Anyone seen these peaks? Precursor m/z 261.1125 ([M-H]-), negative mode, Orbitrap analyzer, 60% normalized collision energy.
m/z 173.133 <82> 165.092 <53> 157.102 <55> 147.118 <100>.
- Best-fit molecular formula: C15H18O4
- Which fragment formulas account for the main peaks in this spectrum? 173.133 C13H17-; 157.102 C12H13-; 147.118 C11H15-
- Identify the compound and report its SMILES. O=C1OCC2C(C(=O)O)=CC3CC(C)(C)CC32C1=C
- Structure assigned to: pentalenolactone E
